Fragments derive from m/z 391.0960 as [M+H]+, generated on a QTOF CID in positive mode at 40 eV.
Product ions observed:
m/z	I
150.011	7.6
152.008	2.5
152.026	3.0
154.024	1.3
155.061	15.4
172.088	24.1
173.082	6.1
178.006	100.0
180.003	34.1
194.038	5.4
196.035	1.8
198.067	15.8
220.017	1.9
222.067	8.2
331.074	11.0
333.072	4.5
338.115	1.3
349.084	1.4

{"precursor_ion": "C21H16ClN4O2+", "formula": "C21H15ClN4O2", "smiles": "Cc1onc(-c2ccccc2Cl)c1C(=O)Nc1ccc(-c2ccccn2)cn1"}
